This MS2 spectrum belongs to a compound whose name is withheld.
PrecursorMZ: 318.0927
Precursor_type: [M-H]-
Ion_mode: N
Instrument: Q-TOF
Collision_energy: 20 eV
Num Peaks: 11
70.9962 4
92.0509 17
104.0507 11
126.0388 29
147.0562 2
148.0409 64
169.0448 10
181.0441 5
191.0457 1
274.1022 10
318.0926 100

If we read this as [M-H]-, the neutral should be 318.0927 + 1.0073 = 319.1000 Da.
Q: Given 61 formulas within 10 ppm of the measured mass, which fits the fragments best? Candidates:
C12H18FN3O4S -0.7 ppm, 94%
C15H17N3O3S +2.9 ppm, 100%
C9H18N7O2PS +6.1 ppm, 100%
Tie-break: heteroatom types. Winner C15H17N3O3S (+2.9 ppm, RDBE 9); runner-up C9H18N7O2PS needs more element kinds.
Main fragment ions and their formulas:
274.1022 C14H16N3OS-, loss of carbon dioxide (CO2)
181.0441 C8H9N2OS-, loss of C7H7NO2
169.0448 C7H9N2OS-, loss of C8H7NO2
148.0409 C8H6NO2-, loss of C7H10N2OS
126.0388 C6H8NS-, loss of C9H8N2O3
104.0507 C7H6N-, loss of C8H10N2O3S
92.0509 C6H6N-, loss of C9H10N2O3S
Assigned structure CCc1nc(C)c(C(=O)NC(Cc2ccncc2)C(=O)O)s1; molecular formula C15H17N3O3S.
Stereochemistry: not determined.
